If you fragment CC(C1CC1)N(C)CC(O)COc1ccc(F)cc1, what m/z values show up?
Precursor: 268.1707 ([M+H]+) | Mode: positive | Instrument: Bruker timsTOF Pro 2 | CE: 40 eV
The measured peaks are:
69.070;100 C5H9+
70.066;58 C4H8N+
88.076;53 C4H10NO+
95.030;51 C6H4F+
97.046;51 C6H6F+
103.055;40
123.061;57 C8H8F+
125.041;75 C7H6FO+
CCS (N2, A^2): 163.3
